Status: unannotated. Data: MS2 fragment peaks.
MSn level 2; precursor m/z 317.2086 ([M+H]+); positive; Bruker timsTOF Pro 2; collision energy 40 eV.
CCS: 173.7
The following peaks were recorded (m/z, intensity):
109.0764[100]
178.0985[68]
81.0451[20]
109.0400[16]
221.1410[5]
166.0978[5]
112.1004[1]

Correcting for [M+H]+, the parent compound comes out at 317.2086 - 1.0073 = 316.2013 Da.
My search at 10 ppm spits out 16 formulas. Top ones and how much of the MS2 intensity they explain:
C16H24N6O +0.5 ppm, 100%
C13H25FN6O2 -3.1 ppm, 100%
C14H29N4O2P -4.7 ppm, 100%
C15H29ClN4O -5.3 ppm, 90%
C16H29FN2OS +9.0 ppm, 64%
Tied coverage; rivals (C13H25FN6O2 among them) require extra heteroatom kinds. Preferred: C16H24N6O, +0.5 ppm, RDBE 8.
Key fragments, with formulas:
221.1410 C11H17N4O+, loss of C5H8N2
178.0985 C9H12N3O+, loss of C7H13N3
166.0978 C8H12N3O+, loss of C8H13N3
109.0764 C6H9N2+, loss of C10H16N4O
109.0400 C5H5N2O+, loss of C11H20N4
81.0451 C4H5N2+, loss of C12H20N4O
Bond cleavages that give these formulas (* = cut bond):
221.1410 *CN1CCCN(C(=O)c2ccnn2C)CC1
109.0764 *Cc1nccn1CC
109.0400 *C(=O)c1ccnn1C
81.0451 *c1ccnn1C
Identity: 1-[(1-ethyl-1H-imidazol-2-yl)methyl]-4-(1-methyl-1H-pyrazole-5-carbonyl)-1,4-diazepane, C16H24N6O, structure c1(C(=O)N2CCCN(Cc3nccn3CC)CC2)ccnn1C.
